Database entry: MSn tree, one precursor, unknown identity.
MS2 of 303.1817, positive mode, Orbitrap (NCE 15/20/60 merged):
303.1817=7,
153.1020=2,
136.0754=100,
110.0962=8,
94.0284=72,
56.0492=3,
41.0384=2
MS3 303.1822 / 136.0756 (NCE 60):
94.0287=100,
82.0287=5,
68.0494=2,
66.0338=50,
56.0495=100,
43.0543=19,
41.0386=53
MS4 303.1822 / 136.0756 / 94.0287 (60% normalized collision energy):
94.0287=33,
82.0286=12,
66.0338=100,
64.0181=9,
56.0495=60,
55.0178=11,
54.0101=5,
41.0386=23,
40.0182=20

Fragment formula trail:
C16H23N4O2+, minus C8H13N3O gives C8H10NO+, minus C3H6 gives C5H4NO+
1. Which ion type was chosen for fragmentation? [M+H]+
2. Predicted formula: C16H22N4O2
3. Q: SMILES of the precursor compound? C1CCC(NC(=O)c2cccn2C(C)C)(c2noc(C)n2)C1
